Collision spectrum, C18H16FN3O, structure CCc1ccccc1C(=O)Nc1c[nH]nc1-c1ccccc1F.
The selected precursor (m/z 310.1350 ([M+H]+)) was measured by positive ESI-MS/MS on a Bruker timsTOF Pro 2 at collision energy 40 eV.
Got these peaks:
s (>30%):
105.070, 133.065
m (5-30%):
79.055, 91.055, 103.055, 115.055, 186.047
w (<5%):
77.039, 149.052, 204.058
Collision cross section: 176.8
